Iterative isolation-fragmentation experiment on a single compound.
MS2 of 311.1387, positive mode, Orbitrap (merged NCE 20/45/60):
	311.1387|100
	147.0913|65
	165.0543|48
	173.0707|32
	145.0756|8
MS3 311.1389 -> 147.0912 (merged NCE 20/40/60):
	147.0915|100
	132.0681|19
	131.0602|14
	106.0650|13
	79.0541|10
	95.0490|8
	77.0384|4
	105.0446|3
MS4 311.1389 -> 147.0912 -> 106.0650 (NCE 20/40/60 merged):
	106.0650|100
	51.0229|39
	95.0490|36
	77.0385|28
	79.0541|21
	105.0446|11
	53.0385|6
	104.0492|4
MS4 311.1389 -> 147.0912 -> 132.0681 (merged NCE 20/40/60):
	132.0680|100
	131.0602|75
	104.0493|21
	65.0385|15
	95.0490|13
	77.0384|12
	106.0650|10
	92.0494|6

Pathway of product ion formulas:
C18H19N2O3+ -(C9H8O3)-> C9H11N2+ -(C2H3N)-> C7H8N+
C18H19N2O3+ -(C9H8O3)-> C9H11N2+ -(CH3)-> C8H8N2+
Ion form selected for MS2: [M+H]+. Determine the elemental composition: C18H18N2O3. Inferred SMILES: CCc1cc(C(=O)Cc2nc3ccccc3n2C)c(O)cc1O.
